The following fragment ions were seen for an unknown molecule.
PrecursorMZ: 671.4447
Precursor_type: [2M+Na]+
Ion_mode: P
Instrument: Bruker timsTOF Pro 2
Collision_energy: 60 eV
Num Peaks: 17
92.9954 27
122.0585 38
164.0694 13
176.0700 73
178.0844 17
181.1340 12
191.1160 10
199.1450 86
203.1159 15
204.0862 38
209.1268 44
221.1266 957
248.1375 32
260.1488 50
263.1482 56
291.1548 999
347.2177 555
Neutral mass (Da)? 324.2274. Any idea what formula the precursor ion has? C30H56N12NaO4+. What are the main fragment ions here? 347.2177 C15H28N6NaO2+, 291.1548 C11H20N6NaO2+, 221.1266 C10H18N2NaO2+. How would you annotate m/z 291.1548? C11H20N6NaO2+. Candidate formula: C15H28N6O2. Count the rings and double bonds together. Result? 5. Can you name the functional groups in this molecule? amide, alcohol, tertiary amine, piperidine. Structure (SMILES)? CN(C)C(=O)CC1(O)CCCN(Cc2nnnn2C(C)(C)C)C1. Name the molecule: 2-{1-[(1-tert-butyl-1H-1,2,3,4-tetrazol-5-yl)methyl]-3-hydroxypiperidin-3-yl}-N,N-dimethylacetamide.
